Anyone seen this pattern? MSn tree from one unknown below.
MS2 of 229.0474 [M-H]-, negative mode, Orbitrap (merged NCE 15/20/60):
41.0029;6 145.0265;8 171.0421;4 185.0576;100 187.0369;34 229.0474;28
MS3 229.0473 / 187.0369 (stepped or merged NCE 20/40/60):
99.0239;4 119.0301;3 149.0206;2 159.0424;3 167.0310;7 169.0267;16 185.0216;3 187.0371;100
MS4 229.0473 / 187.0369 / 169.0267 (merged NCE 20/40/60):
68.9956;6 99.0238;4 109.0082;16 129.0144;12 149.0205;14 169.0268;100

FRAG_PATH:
C11H8F3O2-, minus C2H2O gives C9H6F3O-, minus H2O gives C9H4F3-
Question: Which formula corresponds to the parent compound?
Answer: C11H9F3O2
Question: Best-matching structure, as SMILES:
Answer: O=C(O)C1(c2cccc(C(F)(F)F)c2)CC1
